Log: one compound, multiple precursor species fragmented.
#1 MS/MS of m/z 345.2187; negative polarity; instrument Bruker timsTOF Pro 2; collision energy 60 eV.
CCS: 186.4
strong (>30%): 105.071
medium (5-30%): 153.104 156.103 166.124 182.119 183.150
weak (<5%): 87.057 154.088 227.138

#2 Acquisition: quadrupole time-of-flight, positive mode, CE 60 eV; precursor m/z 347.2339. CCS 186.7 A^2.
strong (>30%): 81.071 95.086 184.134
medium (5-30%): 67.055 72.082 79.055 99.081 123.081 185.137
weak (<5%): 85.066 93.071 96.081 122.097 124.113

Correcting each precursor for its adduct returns 346.2260 from 345.2187 as [M-H]-; 346.2266 from 347.2339 as [M+H]+.
Question: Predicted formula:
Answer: C20H30N2O3
Question: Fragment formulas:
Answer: from the [M-H]- precursor, 183.150 C10H19N2O-, 182.119 C10H16NO2-, 156.103 C8H14NO2-, 153.104 C8H13N2O-, 105.071 C8H9-
Question: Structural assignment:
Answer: Cc1ccccc1CCNC(=O)C(C)N1CCCC(CCC(=O)O)C1
